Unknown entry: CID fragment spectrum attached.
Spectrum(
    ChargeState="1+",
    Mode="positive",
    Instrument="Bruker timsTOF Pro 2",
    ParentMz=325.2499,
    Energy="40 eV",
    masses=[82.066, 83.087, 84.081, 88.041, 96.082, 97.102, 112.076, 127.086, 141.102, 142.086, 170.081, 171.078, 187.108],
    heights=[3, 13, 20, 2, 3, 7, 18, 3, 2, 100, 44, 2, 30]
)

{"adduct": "[M+H]+", "formula": "C18H32N2O3", "groups": "amide, piperidine", "smiles": "O=C(COC1CC(C)CCC1C(C)C)N1CCC(C(N)=O)CC1", "name": "1-(2-{[5-methyl-2-(propan-2-yl)cyclohexyl]oxy}acetyl)piperidine-4-carboxamide"}
